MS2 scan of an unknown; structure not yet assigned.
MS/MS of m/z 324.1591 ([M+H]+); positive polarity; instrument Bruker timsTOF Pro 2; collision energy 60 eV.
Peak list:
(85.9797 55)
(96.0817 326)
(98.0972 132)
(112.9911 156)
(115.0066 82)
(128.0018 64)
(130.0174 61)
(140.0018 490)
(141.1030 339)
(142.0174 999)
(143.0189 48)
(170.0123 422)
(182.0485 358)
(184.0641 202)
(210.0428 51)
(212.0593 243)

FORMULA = C15H22ClN5O
SMILES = CN1CCC(CNC(=O)c2nc(N3CCCC3)ncc2Cl)C1
NAME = 5-chloro-N-[(1-methylpyrrolidin-3-yl)methyl]-2-(pyrrolidin-1-yl)pyrimidine-4-carboxamide
